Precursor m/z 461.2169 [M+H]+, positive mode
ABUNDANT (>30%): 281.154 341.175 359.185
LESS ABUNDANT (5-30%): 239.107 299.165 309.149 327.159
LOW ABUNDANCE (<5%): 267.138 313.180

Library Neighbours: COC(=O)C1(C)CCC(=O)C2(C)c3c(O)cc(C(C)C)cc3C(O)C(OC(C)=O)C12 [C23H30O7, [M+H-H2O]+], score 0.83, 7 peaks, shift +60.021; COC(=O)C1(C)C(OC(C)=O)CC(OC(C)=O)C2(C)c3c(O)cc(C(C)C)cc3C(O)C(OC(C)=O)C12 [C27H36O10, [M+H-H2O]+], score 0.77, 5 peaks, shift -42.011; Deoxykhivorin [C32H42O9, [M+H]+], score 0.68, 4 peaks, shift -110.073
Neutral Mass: 460.2097
Candidate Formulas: C25H32O8 (-0.2 ppm), C21H28F4N4O3 (-0.3 ppm), C16H34FN4O8P (-0.4 ppm); 92 CHNOPSFCl formulas within 5 ppm
Formula: C25H32O8
Smiles: COC(=O)C1(C)CCC(OC(C)=O)C2(C)c3c(O)cc(C(C)C)cc3C(=O)C(OC(C)=O)C12
Instrument: Orbitrap ID-X
Collision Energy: NCE 20
